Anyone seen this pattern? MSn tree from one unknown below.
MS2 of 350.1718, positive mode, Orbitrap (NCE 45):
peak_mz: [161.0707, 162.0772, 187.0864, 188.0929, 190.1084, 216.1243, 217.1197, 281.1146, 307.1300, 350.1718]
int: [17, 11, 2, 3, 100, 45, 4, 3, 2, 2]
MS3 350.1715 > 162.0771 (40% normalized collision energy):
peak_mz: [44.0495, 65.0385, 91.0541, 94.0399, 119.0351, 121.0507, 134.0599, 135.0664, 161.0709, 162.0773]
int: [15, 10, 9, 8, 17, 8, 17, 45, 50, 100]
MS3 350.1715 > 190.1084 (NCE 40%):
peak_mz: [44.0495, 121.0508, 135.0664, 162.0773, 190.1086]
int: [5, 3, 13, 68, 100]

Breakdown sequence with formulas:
C18H20N7O+ -(C11H12N2O)-> C7H8N5+
C18H20N7O+ -(C9H8N2O)-> C9H12N5+
{"adduct": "[M+H]+", "formula": "C18H19N7O", "smiles": "CCn1cnc2c(N3CCN(c4nc5ccccc5o4)CC3)ncnc21"}
